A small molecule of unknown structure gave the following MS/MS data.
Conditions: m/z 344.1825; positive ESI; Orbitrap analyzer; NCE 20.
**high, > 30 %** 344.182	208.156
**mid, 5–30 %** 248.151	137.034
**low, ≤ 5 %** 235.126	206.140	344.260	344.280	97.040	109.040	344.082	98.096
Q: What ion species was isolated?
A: [M+H]+
Q: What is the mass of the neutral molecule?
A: 343.1757
Q: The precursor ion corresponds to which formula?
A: C16H22N7O2+
Q: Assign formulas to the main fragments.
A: 248.151 C12H18N5O+, 208.156 C10H18N5+, 137.034 C6H5N2O2+
Q: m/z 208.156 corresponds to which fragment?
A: C10H18N5+
Q: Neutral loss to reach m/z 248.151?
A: C4H4N2O
Q: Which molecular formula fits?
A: C16H21N7O2
Q: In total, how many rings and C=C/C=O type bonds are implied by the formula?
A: 10
Q: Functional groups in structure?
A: amide; piperazine; pyrimidine
Q: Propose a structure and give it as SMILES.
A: CN(C)c1ccc(N2CCN(C(=O)COc3ncccn3)CC2)nn1
